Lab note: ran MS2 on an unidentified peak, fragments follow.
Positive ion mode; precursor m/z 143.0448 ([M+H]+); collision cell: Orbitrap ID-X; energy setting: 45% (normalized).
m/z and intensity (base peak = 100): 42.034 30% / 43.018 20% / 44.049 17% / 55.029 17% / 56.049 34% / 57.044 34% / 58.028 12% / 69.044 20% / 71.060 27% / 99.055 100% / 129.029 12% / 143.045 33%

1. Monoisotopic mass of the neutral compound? 142.0378
2. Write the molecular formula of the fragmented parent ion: C5H7N2O3+
3. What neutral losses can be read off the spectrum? CO2 (carbon dioxide) to 99.055
4. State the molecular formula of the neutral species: C5H6N2O3
5. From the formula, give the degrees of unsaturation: 4
6. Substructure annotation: carboxylic acid; imidazole
7. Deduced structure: Cn1c(C(=O)O)c[nH]c1=O
